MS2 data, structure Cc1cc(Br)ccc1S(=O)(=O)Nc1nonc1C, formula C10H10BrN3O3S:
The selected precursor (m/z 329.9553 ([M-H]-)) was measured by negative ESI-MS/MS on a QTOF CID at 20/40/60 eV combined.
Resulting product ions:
| m/z | Abund | label |
| ---: | ---: | ---: |
| 78.920 | 46 | Br- |
| 168.966 | 32 | C7H6Br- |
| 232.928 | 100 | C7H6BrO2S- |
| 248.922 | 8 |  |
| 288.929 | 14 |  |
| 329.955 | 13 | C10H9BrN3O3S- |
